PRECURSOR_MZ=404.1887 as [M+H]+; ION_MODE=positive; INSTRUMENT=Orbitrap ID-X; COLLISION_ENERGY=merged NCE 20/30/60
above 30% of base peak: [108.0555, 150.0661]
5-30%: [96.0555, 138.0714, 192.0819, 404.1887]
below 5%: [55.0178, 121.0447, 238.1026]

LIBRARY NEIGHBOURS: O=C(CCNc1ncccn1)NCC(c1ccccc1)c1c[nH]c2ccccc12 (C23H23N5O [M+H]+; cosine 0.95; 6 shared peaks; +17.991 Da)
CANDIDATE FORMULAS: C23H22FN5O (+1.5 ppm), C17H32F3NO2S2 (-3.1 ppm), C18H22F5N5 (+4.7 ppm); 49 CHNOPSFCl formulas within 5 ppm
FORMULA: C23H22FN5O
FRAGMENTS: 192.0819 C11H11FNO+, 150.0661 C7H8N3O+, 138.0714 C8H9FN+, 108.0555 C5H6N3+, 96.0555 C4H6N3+
SMILES: C(CNC(=O)CCNc1ncccn1)(c1ccc(F)cc1)c1c[nH]c2ccccc12
